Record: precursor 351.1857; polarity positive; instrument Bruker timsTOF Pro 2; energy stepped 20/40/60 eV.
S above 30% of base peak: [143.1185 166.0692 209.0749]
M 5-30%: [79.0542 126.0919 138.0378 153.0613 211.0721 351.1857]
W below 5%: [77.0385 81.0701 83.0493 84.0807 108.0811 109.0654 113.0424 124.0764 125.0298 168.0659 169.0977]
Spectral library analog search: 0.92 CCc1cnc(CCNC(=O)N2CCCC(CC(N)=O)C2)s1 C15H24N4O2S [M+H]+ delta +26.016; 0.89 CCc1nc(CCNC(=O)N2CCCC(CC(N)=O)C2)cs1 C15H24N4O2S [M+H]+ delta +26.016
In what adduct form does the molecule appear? [M+H]+
Suggest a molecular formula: C17H26N4O2S
Fragment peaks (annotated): 209.0749 C10H13N2OS+; 166.0692 C9H12NS+; 143.1185 C7H15N2O+
Notes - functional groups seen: amide, urea, piperidine, thiazole
SMILES: NC(=O)CC1CCCN(C(=O)NCCc2nc3c(s2)CCCC3)C1
